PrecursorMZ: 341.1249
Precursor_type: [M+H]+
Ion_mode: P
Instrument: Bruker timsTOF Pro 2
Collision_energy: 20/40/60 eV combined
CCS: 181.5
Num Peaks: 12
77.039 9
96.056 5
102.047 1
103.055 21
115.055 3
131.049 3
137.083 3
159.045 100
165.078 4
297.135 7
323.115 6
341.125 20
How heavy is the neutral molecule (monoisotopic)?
340.1172
Formula, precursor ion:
C17H17N4O4+
Fragment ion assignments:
159.045 C10H7O2+, 103.055 C8H7+, 77.039 C6H5+
Interpret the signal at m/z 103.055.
C8H7+
Which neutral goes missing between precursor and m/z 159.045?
C7H10N4O2
Any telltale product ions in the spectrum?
77.039 = phenyl
Molecular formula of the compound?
C17H16N4O4
Compute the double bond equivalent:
12
functional_groups:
carboxylic acid, amide, benzene ring, furan
Propose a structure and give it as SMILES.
Cc1c(C(=O)N2Cc3nnc(C)n3CC2C(=O)O)oc2ccccc12
